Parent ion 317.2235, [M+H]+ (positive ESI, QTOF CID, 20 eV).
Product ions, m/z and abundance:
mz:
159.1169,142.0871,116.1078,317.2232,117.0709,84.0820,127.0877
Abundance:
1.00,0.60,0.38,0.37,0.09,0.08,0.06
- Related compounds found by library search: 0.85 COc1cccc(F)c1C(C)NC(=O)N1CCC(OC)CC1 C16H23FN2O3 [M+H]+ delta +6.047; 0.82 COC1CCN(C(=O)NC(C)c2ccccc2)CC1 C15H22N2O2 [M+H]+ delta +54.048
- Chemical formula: C19H28N2O2
- Major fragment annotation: 159.1169 C12H15+, 142.0871 C7H12NO2+, 127.0877 C6H11N2O+, 117.0709 C9H9+, 116.1078 C6H14NO+, 84.0820 C5H10N+
- Substructure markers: 84.0820 = tetrahydropyridinium (piperidine type)
- SMILES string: COC1CCN(C(=O)NC2CC(C(C)C)c3ccccc32)CC1
